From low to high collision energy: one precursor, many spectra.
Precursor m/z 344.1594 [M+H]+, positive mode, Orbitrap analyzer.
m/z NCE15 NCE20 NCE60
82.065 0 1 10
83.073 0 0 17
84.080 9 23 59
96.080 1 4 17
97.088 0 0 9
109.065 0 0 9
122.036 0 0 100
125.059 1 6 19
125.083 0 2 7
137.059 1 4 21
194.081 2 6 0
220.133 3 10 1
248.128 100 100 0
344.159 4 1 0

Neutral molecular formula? C18H21N3O4. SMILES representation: COc1ccccc1OCC(=O)N1CCCC(Oc2ncccn2)C1.
